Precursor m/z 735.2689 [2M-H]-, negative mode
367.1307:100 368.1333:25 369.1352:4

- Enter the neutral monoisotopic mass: 368.1372
- Neutral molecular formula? C20H20N2O5
- Instrument: Bruker timsTOF Pro 2
- Which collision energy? 20 eV
- Collision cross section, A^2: 249.2
